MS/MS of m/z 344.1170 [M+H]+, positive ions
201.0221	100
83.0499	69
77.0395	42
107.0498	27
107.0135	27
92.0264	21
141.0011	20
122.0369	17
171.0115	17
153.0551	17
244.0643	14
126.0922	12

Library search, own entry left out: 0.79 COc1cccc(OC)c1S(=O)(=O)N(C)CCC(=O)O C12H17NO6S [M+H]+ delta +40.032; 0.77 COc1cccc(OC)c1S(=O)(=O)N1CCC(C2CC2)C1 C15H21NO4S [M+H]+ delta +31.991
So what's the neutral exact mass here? 343.1090
So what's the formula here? C15H21NO6S
Any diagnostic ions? 77.0395 = phenyl
Detected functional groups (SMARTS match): methoxy, sulfonamide, benzene ring, morpholine
Connectivity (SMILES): O(C)c1cccc(OC)c1S(=O)(=O)N1CCOCC12CCOC2
Instrument: Bruker timsTOF Pro 2
Which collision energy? 20/40/60 eV combined
Collision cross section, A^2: 167.6
